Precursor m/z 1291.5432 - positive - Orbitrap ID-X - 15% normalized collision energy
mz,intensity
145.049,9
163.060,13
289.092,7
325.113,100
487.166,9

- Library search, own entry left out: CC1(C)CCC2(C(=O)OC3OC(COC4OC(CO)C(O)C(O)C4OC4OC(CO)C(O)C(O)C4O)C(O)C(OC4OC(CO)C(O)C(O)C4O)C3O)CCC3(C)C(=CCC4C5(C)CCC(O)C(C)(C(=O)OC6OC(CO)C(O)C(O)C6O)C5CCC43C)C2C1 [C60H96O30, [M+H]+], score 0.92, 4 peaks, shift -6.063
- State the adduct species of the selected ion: [M+H]+
- Neutral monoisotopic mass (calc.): 1290.5364
- What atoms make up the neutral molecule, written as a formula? C56H90O33
- Exercise: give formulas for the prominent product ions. 487.166 C18H31O15+, 163.060 C6H11O5+, 145.049 C6H9O4+
- Ring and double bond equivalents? 12
- Please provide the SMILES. C=C1CC23CCC4C(C)(C(=O)OC5OC(CO)C(O)C(OC6OC(CO)C(O)C(O)C6O)C5OC5OC(CO)C(O)C(O)C5O)CCCC4(C)C2CCC1(OC1OC(CO)C(O)C(OC2OC(CO)C(O)C(O)C2O)C1OC1OC(CO)C(O)C(O)C1O)C3
- Identify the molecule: Rebaudioside m
